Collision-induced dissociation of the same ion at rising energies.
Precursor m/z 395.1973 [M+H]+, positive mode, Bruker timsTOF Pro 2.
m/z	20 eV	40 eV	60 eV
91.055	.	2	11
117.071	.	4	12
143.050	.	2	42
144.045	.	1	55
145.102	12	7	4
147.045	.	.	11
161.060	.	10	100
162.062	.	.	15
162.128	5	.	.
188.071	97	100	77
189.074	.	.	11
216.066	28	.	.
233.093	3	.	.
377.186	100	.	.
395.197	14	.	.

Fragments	377.186 C23H25N2O3+; 216.066 C12H10NO3+; 188.071 C11H10NO2+; 147.045 C9H7O2+; 145.102 C11H13+; 144.045 C9H6NO+; 143.050 C10H7O+; 117.071 C9H9+
Formula	C23H26N2O4
Smiles	Cc1ccc2c(c1)C(=O)N(C(C)C(=O)NCC(CC(C)O)c1ccccc1)C2=O
